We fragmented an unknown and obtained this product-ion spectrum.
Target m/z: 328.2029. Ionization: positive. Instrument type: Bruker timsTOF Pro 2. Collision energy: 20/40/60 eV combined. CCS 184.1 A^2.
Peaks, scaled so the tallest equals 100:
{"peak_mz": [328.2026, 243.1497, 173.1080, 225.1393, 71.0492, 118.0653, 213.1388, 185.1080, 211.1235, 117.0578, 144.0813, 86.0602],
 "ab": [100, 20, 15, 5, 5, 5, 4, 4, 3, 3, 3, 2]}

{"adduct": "[M+H]+", "neutral_mass": "327.1947", "precursor_ion": "C19H26N3O2+", "fragments": "243.1497 C15H19N2O+; 225.1393 C15H17N2+; 173.1080 C11H13N2+; 118.0653 C8H8N+; 71.0492 C4H7O+", "formula": "C19H25N3O2", "rdbe": "9", "groups": "amide, benzene ring, pyrazole", "smiles": "c1ccccc1-n1nc(C)c(C2OCCC2C(=O)NC(C)C)c1C"}
